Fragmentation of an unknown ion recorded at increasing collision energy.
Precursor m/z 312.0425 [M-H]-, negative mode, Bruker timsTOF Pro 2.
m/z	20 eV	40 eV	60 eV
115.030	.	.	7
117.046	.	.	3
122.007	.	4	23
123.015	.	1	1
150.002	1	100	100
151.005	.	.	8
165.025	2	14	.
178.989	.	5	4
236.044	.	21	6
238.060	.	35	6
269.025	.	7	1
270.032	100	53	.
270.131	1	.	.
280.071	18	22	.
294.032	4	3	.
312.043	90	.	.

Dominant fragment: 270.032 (C11H7F3N3S-) at low energy, 150.002 (C7H4NOS-) at high energy.
1. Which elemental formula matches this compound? C13H10F3N3OS
2. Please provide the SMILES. CC(=O)Nc1ccc(Sc2nccc(C(F)(F)F)n2)cc1
